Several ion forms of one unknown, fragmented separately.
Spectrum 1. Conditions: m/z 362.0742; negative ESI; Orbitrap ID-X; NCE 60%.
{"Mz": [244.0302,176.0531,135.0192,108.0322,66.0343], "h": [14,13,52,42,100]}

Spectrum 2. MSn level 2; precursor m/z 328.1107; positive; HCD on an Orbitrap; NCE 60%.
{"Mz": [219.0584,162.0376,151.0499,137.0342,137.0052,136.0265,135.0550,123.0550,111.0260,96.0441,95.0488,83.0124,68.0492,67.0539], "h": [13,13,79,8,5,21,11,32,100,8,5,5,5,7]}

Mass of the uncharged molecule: 327.1048 from 362.0742 as [M+Cl]-, 327.1034 from 328.1107 as [M+H]+.
Best-fit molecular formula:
C17H17N3O2S
Assign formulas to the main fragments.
from the [M+Cl]- precursor, 176.0531 C10H10NS-; 66.0343 C4H4N-
Which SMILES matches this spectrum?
COc1ccc(NC(=O)CC(c2ccsc2)n2cccc2)cn1
